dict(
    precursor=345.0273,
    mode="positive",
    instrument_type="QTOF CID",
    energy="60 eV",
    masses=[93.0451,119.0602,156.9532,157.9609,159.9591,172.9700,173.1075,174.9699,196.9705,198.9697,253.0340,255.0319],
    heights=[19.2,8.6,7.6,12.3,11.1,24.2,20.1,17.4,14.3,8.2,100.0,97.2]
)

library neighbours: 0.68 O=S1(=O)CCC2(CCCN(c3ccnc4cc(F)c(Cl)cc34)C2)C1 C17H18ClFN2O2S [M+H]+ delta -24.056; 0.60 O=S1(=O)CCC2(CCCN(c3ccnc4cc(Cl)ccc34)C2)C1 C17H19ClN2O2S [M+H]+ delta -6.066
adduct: [M+H]+
formula: C13H17BrN2O2S
fragments: 253.0340 C11H14BrN2+, 196.9705 C7H6BrN2+, 173.1075 C11H13N2+, 157.9609 C5H5BrN+, 156.9532 C5H4BrN+, 119.0602 C7H7N2+, 93.0451 C5H5N2+
rdbe: 6
groups: sulfone; pyridine; piperidine; aryl bromide
smiles: C1CC2(CCCN(c3cc(Br)ccn3)C2)CS1(=O)=O
